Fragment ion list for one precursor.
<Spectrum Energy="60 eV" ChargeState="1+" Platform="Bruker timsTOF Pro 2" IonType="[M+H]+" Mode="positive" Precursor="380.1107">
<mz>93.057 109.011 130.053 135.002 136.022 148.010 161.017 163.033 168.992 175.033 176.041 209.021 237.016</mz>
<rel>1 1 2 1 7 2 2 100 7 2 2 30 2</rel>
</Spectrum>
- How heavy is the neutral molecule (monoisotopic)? 379.1024
- Give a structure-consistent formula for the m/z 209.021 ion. C9H9N2S2+
- Molecular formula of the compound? C17H21N3O3S2
- Which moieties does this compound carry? ester, amide, thioether, thiophene, pyrimidine
- Compound: (cyclopentylcarbamoyl)methyl 2-({5,6-dimethylthieno[2,3-d]pyrimidin-4-yl}sulfanyl)acetate
- Best-matching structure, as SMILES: Cc1sc2ncnc(SCC(=O)OCC(=O)NC3CCCC3)c2c1C
